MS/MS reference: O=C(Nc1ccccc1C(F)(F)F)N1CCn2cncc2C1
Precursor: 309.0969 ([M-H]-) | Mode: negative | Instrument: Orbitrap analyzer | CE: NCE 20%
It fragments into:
MZ I Annotation
122.072 26 C6H8N3-
160.037 91 C7H5F3N-
186.016 5
229.059 15
309.096 100 C14H12F3N4O-
